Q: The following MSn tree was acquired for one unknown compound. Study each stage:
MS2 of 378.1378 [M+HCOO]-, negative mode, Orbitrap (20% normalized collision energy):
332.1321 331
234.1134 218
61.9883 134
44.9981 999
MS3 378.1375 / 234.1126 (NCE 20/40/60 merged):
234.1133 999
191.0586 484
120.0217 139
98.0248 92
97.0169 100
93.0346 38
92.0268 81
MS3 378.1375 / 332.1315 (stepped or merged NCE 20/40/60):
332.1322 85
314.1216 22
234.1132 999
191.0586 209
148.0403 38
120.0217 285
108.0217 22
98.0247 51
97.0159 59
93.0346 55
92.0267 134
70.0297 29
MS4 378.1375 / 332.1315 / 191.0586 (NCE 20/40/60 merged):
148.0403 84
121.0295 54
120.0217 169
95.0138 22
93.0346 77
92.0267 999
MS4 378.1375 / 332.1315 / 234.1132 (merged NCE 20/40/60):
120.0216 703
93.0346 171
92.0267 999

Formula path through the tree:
C19H24NO5S-, minus C6H8O2S gives C13H16NO3-
C19H24NO5S-, minus CH2O2 gives C18H22NO3S-, minus C8H13S gives C10H9NO3-
C19H24NO5S-, minus CH2O2 gives C18H22NO3S-, minus C5H6S gives C13H16NO3-
Question: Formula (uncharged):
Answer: C18H23NO3S
Question: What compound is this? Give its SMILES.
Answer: CC(C)Oc1ccc(C(=O)NCC(C)(O)Cc2ccsc2)cc1
